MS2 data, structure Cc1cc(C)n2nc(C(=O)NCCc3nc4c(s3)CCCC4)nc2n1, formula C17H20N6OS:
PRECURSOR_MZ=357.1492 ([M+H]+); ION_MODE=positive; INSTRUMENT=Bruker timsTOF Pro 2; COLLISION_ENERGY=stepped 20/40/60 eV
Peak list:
[79.0544,61]
[138.0377,115] = C7H8NS+
[166.0693,999] = C9H12NS+
[175.0621,89] = C8H7N4O+
[192.0888,92] = C8H10N5O+
[357.1500,424] = C17H21N6OS+
CCS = 190.4
